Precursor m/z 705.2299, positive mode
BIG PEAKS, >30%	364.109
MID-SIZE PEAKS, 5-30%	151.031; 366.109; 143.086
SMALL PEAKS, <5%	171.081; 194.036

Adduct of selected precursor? [2M+Na]+. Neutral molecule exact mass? 341.1198. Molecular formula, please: C18H19N3O2S. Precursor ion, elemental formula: C36H38N6NaO4S2+. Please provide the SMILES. CN(Cc1nccs1)C(=O)NC(c1cc2ccccc2o1)C1CC1. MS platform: Bruker timsTOF Pro 2. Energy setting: 60 eV. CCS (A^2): 250.5.
